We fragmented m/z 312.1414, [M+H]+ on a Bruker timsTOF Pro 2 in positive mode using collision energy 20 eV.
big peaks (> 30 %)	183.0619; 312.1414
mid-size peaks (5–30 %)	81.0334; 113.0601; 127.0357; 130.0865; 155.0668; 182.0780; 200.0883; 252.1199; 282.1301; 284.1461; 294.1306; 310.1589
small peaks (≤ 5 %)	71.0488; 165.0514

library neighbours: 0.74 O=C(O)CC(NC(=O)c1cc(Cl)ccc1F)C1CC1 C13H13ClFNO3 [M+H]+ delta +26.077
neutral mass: 311.1333
candidate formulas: C19H21NOS (-0.8 ppm), C11H25N3O3S2 (+1.3 ppm), C16H19F2NO3 (+2.6 ppm), C9H22FN7S2 (-6.7 ppm), C15H21NO6 (-8.9 ppm); 29 CHNOPSFCl formulas within 10 ppm
formula: C16H19F2NO3
name: rac-methyl 2-cyclopropyl-2-{[(2R,3S)-2-(3,4-difluorophenyl)oxolan-3-yl]amino}acetate
smiles: COC(=O)C(NC1CCOC1c1ccc(F)c(F)c1)C1CC1
